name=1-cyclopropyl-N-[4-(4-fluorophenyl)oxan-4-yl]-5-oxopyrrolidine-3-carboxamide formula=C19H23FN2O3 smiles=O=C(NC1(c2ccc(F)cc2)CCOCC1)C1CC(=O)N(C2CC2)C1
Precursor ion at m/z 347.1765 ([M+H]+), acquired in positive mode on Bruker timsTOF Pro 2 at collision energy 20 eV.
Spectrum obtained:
# > 30 %
169.0984	179.0879 [C11H12FO+]
# 5–30 %
109.0456 [C7H6F+]	149.0775 [C10H10F+]	161.0770 [C11H10F+]
# ≤ 5 %
151.0567 [C9H8FO+]
Collision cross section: 202.2
